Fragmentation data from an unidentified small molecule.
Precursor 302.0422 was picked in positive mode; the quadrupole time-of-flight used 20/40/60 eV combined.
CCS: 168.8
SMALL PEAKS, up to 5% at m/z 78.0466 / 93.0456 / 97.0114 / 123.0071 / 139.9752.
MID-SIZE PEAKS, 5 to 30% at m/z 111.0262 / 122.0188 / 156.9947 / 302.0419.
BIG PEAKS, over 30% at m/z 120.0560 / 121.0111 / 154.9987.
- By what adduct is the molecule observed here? [M+H]+
- How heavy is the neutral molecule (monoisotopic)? 301.0344
- The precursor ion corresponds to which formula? C14H12N3OS2+
- Which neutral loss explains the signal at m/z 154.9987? C7H5N3O
- Elemental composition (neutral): C14H11N3OS2
- Number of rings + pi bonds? 11
- Notes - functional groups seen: amide, nitrile, thioether, pyridine, thiophene
- Translate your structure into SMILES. N#Cc1cnccc1NC(=O)C1SCCc2sccc21
